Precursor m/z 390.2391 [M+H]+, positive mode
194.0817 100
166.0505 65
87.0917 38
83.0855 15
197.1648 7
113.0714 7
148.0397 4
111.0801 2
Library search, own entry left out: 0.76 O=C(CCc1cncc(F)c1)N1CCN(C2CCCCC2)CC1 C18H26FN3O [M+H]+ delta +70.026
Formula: C21H31N3O4
Main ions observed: 194.0817 C10H12NO3+, 166.0505 C8H8NO3+, 87.0917 C4H11N2+
What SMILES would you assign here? C(C)OC(=O)c1c(C)[nH]c(C(=O)N2CCN(C(=O)CC3CCCC3)CC2)c1C
MS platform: Bruker timsTOF Pro 2
Energy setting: 40 eV
Collision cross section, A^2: 198.1
